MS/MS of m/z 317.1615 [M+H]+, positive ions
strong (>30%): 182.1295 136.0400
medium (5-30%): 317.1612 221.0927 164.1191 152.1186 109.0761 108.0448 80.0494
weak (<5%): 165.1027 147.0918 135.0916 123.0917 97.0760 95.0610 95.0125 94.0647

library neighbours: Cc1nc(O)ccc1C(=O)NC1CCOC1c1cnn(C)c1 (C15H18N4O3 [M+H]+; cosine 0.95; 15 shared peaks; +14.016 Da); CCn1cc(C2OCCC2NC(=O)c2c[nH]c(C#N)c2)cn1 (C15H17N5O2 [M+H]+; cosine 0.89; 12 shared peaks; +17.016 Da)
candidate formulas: C9H26ClN6O2P (-0.4 ppm), C16H20N4O3 (+2.2 ppm), C13H27ClF2N2S (-2.9 ppm), C15H25ClN2O3 (-3.6 ppm), C15H24O7 (+6.4 ppm); 36 CHNOPSFCl formulas within 10 ppm
formula: C16H20N4O3
rdbe: 9
groups: amide, pyridine, pyrazole
smiles: n1(C)cc(C2OCCC2NC(=O)c2ccc(O)nc2C)c(C)n1
instrument: Bruker timsTOF Pro 2
collision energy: stepped 20/40/60 eV
ccs: 180.7
